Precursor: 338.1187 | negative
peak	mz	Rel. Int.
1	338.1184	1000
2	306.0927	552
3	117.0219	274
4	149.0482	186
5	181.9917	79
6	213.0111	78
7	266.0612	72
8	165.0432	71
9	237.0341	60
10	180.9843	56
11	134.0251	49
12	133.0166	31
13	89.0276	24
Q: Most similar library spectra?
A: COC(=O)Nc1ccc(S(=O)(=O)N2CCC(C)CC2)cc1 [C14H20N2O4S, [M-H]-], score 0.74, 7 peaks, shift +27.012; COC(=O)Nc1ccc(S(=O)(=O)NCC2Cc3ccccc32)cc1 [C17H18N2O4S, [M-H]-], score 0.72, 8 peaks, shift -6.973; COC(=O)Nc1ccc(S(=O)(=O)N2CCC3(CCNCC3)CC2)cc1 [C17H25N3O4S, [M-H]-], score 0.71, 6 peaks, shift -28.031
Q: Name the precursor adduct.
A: [M-H]-
Q: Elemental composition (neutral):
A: C15H21N3O4S
Q: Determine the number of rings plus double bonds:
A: 7
Q: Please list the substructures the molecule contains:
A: methoxy, secondary amine, sulfonamide, carbamate, benzene ring, pyrrolidine
Q: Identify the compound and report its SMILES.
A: COC(=O)Nc1ccc(S(=O)(=O)N(C2CC2)C2CCNC2)cc1
Q: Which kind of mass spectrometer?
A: Bruker timsTOF Pro 2
Q: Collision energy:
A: 20/40/60 eV combined
Q: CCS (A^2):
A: 181.1
